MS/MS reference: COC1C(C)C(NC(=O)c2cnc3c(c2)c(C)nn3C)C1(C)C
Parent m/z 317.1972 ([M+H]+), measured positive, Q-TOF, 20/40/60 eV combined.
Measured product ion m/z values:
317.199 100
245.140 8
231.125 11
191.093 14
176.083 19
174.069 24
147.080 12
146.072 15
